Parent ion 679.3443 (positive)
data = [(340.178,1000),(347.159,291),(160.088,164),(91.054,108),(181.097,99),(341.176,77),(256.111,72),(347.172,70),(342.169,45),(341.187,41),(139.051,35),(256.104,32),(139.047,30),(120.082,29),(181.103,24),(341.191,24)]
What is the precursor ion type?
[2M+H]+
What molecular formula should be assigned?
C18H21N5O2
Determine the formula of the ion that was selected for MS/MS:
C36H43N10O4+
Ring/double-bond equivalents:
11
Which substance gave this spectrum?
N-[3-(1H-imidazol-2-yl)phenyl]-4-(3-propyl-1,2,4-oxadiazol-5-yl)butanamide
Propose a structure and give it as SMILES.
CCCc1noc(CCCC(=O)Nc2cccc(-c3ncc[nH]3)c2)n1
Instrument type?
Bruker timsTOF Pro 2
Collision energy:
stepped 20/40/60 eV
CCS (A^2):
250.2
